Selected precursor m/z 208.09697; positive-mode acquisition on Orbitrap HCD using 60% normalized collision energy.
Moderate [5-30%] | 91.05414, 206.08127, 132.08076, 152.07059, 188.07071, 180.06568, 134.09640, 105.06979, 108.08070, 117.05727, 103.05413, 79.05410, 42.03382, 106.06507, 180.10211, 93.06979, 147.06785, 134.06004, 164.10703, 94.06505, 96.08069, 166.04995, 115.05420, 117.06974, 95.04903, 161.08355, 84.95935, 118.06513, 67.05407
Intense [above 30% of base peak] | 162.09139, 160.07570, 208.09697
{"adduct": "[M+H]+", "neutral_losses": "CH2O2 (formic acid (or H2O + CO)) to 162.09139", "formula": "C11H13NO3", "smiles": "Cn1cc(C(=O)O)c2c(c1=O)CCCC2"}
